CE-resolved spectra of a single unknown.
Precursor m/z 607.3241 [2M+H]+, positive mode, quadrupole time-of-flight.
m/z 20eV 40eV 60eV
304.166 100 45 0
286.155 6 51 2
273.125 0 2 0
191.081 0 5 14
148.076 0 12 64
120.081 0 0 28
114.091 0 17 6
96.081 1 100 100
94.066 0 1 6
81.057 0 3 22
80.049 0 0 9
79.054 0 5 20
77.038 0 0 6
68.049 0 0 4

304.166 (C16H22N3O3+) dominates at low energy and 96.081 (C6H10N+) at high energy.
FRAGMENTS	304.166 C16H22N3O3+; 286.155 C16H20N3O2+; 191.081 C10H11N2O2+; 148.076 C9H10NO+; 120.081 C8H10N+; 114.091 C6H12NO+; 96.081 C6H10N+; 81.057 C5H7N+
FORMULA	C16H21N3O3
SMILES	CNC(=O)c1ccc(CNC(=O)N2CC(O)(C3CC3)C2)cc1
